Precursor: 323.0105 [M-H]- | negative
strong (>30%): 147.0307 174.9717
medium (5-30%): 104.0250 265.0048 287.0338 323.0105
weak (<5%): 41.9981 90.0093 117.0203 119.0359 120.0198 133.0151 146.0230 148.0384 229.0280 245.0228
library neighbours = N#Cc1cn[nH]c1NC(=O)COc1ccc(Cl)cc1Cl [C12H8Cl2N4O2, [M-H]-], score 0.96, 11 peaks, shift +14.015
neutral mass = 324.0181
formula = C13H10Cl2N4O2
fragments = 287.0338 C13H8ClN4O2-; 265.0048 C11H7Cl2N4-; 174.9717 C7H5Cl2O-; 147.0307 C6H3N4O-; 104.0250 C5H2N3-
smiles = Cc1cc(Cl)cc(Cl)c1OCC(=O)Nc1[nH]ncc1C#N
instrument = Orbitrap ID-X
collision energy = NCE 30
